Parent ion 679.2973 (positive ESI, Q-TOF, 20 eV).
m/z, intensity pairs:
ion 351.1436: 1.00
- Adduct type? [2M+Na]+
- Give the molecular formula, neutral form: C17H20N4O3
- PRECURSOR_FORMULA: C34H40N8NaO6+
- Annotate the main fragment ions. 351.1436 C17H20N4NaO3+
